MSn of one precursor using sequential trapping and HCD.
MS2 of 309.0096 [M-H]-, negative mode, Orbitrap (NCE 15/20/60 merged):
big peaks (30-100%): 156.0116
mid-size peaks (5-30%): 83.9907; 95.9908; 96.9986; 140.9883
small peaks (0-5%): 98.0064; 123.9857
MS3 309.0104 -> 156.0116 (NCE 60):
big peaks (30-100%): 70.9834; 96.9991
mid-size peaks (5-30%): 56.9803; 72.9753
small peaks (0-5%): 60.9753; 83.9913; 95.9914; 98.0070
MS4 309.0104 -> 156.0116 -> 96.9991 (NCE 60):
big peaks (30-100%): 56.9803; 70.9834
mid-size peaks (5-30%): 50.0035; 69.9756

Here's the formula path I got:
C13H10ClN2O3S- -(C7H4ClNO)-> C6H6NO2S- -(C2H3O2)-> C4H3NS-
- What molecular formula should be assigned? C13H11ClN2O3S
- Please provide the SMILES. c1cc(Cl)ccc1NC(=O)Nc1ccsc1C(=O)OC
